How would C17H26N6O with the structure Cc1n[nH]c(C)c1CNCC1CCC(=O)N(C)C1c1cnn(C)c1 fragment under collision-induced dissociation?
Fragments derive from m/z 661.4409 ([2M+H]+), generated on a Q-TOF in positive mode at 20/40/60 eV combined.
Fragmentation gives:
x = 661.441 | ab = 60
x = 331.225 | ab = 909
x = 223.156 | ab = 131
x = 206.130 | ab = 66
x = 194.130 | ab = 360
x = 138.103 | ab = 42
x = 109.077 | ab = 999
CCS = 261.5
